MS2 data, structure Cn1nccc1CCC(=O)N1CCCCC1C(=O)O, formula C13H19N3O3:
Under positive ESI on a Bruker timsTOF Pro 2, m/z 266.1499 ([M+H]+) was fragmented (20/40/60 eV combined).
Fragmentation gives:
266.1510 999 C13H20N3O3+
95.0611 898 C5H7N2+
130.0872 641 C6H12NO2+
84.0815 553 C5H10N+
155.0827 444
220.1450 198 C12H18N3O+
137.0720 159 C7H9N2O+
109.0770 109 C6H9N2+
Ion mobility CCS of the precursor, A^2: 159.4
